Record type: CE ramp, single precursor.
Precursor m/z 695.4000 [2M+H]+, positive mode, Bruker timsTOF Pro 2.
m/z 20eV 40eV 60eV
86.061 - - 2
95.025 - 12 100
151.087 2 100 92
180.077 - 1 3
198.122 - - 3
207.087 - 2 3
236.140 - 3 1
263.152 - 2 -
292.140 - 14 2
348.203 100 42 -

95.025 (C4H3N2O+) becomes the base peak at high energy, while 348.203 (C17H26N5O3+) holds that role at low energy.
Peak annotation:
348.203 C17H26N5O3+; 292.140 C13H18N5O3+; 151.087 C8H11N2O+; 95.025 C4H3N2O+
Formula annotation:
C17H25N5O3
Record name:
4-(1-tert-butyl-1H-pyrazole-4-carbonyl)-3-[5-(propan-2-yl)-1,3,4-oxadiazol-2-yl]morpholine
Elucidated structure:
CC(C)c1nnc(C2COCCN2C(=O)c2cnn(C(C)(C)C)c2)o1
